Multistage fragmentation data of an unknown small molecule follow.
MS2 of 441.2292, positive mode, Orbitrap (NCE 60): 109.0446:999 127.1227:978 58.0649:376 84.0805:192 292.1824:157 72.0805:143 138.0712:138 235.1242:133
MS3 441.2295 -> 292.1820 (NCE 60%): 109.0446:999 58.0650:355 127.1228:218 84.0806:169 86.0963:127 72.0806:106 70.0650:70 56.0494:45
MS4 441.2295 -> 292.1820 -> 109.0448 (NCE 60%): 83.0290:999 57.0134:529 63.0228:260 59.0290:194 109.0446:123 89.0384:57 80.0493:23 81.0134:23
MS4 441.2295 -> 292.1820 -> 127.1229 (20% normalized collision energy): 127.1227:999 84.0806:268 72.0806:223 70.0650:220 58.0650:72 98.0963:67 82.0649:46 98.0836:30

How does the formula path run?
C24H30FN4O3+ -(C8H7NO2)-> C16H23FN3O+ -(C9H17N3O)-> C7H6F+
C24H30FN4O3+ -(C8H7NO2)-> C16H23FN3O+ -(C9H8FNO)-> C7H15N2+
1. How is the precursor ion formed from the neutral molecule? [M+H]+
2. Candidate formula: C24H29FN4O3
3. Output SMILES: COc1ccc(NC(=O)N2CCCN(C3CCN(Cc4ccc(F)cc4)C3=O)CC2)cc1
4. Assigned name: 4-{1-[(4-FLUOROPHENYL)METHYL]-2-OXOPYRROLIDIN-3-YL}-N-(4-METHOXYPHENYL)-1,4-DIAZEPANE-1-CARBOXAMIDE
